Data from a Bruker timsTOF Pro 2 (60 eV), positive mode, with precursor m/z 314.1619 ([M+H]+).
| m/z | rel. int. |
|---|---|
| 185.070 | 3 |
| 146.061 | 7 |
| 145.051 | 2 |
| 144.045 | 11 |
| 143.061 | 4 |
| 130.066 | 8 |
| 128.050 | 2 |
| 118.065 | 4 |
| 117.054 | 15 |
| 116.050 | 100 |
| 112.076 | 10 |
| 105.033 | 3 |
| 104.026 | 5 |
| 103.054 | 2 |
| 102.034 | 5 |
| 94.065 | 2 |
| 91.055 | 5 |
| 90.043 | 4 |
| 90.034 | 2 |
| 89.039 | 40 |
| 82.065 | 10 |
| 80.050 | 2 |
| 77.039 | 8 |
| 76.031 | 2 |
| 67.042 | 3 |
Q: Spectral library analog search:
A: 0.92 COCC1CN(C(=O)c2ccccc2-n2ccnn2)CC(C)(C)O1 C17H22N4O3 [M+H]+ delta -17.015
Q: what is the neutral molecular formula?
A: C16H19N5O2
Q: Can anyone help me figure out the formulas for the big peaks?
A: 144.045 C9H6NO+; 116.050 C8H6N+; 89.039 C7H5+
Q: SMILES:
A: CN1CCOC2CN(C(=O)c3ccccc3-n3ccnn3)CC21
